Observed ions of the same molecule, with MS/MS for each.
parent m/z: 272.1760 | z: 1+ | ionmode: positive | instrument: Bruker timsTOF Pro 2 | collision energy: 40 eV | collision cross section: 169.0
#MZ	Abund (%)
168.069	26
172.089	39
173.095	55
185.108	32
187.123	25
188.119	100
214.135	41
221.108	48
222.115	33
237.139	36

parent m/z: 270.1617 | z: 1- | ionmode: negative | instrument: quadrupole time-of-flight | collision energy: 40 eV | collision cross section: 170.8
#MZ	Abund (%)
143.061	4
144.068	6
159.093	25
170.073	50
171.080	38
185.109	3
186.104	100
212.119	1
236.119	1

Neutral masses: 271.1687 from 272.1760 as [M+H]+; 271.1690 from 270.1617 as [M-H]-.
Molecular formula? C16H21N3O. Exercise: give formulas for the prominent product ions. from the [M+H]+ precursor, 237.139 C16H17N2+; 222.115 C15H14N2+; 221.108 C15H13N2+; 214.135 C13H16N3+; 188.119 C11H14N3+. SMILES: CC(C)c1ccc2ncnc(NC3CC(C)(O)C3)c2c1.
